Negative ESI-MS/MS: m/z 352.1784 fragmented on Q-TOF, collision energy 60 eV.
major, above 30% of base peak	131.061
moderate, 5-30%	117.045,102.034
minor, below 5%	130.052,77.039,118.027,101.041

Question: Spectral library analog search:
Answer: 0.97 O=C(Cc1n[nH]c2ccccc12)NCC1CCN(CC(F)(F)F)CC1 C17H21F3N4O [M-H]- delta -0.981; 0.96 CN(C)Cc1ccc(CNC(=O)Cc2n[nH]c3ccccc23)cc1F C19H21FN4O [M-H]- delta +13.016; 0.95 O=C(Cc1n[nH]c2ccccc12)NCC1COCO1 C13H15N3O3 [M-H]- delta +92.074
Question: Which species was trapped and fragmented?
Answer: [M-H]-
Question: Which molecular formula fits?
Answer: C19H23N5O2
Question: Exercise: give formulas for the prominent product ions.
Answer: 131.061 C8H7N2-, 130.052 C8H6N2-, 117.045 C7H5N2-, 102.034 C7H4N-
Question: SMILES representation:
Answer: Cc1nn(C)c(C)c1C1OCCC1NC(=O)Cc1n[nH]c2ccccc12
Question: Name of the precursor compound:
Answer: 2-(1H-indazol-3-yl)-N-[(2R,3S)-2-(1,3,5-trimethyl-1H-pyrazol-4-yl)oxolan-3-yl]acetamide
